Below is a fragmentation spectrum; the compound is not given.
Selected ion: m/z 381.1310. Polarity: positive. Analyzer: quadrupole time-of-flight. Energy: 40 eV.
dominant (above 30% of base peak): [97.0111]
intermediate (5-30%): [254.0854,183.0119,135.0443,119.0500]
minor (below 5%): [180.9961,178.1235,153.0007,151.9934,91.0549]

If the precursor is [M+H]+, then M = 381.1310 - 1.0073 = 380.1237 Da.
Q: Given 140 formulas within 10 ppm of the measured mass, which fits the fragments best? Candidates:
C18H22ClFN4S -0.1 ppm, 100%
C15H25FN2O4S2 -0.7 ppm, 100%
C18H24N2O3S2 +2.3 ppm, 100%
Coverage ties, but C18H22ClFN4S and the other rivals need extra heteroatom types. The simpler C18H24N2O3S2 is right (+2.3 ppm; RDBE 8).
Interpreting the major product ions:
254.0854 C12H16NO3S+, loss of C6H9NS
183.0119 C8H7O3S+, loss of C10H18N2S
180.9961 C8H5O3S+, loss of C10H20N2S
119.0500 C8H7O+, loss of C10H18N2O2S2
97.0111 C5H5S+, loss of C13H20N2O3S
91.0549 C7H7+, loss of C11H18N2O3S2
Formula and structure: C18H24N2O3S2; CCN(CC)S(=O)(=O)c1cc(C(=O)N(C)Cc2cccs2)ccc1C
